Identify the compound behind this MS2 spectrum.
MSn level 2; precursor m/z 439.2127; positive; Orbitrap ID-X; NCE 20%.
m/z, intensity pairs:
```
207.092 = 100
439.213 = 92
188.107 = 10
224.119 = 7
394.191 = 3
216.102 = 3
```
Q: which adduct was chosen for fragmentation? [M+H]+
Formula: C27H26N4O2
Top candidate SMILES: COCCn1cc(CC(=O)NC(c2ccccc2)c2nc3ccccc3[nH]2)c2ccccc21
